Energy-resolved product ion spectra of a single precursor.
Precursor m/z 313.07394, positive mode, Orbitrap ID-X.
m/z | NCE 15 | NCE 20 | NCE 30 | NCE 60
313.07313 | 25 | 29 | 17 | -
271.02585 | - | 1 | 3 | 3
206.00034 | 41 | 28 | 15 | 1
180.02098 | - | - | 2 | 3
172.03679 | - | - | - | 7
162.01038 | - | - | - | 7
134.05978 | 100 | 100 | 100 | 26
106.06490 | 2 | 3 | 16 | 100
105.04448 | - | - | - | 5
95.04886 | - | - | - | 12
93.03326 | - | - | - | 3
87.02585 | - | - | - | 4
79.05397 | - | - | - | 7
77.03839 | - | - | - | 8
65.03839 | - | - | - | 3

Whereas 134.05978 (C8H8NO+) is the most intense fragment under gentle conditions, 106.06490 (C7H8N+) prevails under harsh ones.
adduct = [M+H]+
fragments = 206.00034 C10H5ClNO2+; 134.05978 C8H8NO+; 106.06490 C7H8N+
formula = C17H13ClN2O2
name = 5-chloro-8-quinolinyl methyl(phenyl)carbamate
smiles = C(=O)(Oc1ccc(Cl)c2cccnc12)N(C)c1ccccc1
